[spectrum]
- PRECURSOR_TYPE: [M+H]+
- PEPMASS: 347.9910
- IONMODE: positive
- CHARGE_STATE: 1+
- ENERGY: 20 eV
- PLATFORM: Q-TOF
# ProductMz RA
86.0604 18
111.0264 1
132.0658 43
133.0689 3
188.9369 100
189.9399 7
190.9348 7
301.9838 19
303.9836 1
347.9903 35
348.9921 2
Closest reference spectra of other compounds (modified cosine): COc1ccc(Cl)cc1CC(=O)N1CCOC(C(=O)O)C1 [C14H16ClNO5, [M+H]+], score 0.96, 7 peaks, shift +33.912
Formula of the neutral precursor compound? C12H14BrNO4S
Annotate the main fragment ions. 301.9838 C11H13BrNO2S+, 188.9369 C6H6BrS+, 132.0658 C5H10NO3+, 86.0604 C4H8NO+
Groups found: carboxylic acid; amide; morpholine; thiophene; aryl bromide
SMILES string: O1CCN(C(=O)C(C)c2ccc(Br)s2)CC1C(=O)O
